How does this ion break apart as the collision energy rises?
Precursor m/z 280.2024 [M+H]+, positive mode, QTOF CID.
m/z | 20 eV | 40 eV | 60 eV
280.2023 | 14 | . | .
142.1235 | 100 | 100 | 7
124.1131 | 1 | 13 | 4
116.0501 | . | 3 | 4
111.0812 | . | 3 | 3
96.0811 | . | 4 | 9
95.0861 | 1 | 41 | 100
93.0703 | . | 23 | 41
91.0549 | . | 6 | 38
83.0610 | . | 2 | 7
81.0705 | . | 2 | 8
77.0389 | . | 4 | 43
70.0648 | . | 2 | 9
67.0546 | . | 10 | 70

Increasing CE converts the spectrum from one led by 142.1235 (C8H16NO+) to one led by 95.0861 (C7H11+).
FORMULA: C15H25N3O2
SMILES: OCC1CCCCC1NCc1nc(C2CCCC2)no1
